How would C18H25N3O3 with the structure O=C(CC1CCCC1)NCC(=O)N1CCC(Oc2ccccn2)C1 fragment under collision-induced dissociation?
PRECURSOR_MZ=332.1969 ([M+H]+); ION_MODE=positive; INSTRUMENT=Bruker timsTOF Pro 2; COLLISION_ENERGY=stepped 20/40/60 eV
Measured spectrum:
+++ (> 30 %): m/z 70.066 165.103 222.124
++ (5–30 %): m/z 83.086 96.045 111.081 127.087 136.076 148.076 168.102 332.198
+ (≤ 5 %): m/z 78.034 140.107 175.087 314.187
CCS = 176.5
